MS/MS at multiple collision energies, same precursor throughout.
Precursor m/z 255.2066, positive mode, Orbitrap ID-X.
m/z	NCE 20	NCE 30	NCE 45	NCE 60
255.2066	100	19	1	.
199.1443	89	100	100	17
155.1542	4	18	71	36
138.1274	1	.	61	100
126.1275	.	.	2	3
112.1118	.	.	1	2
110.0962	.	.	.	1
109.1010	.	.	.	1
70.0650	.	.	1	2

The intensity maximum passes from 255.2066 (C14H27N2O2+) at low energy to 138.1274 (C9H16N+) at high energy.
{"adduct": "[M+H]+", "fragments": "199.1443 C10H19N2O2+; 155.1542 C9H19N2+; 138.1274 C9H16N+", "formula": "C14H26N2O2", "smiles": "CC(C)(C)OC(=O)N1CCC2(CCNCC2)CC1"}
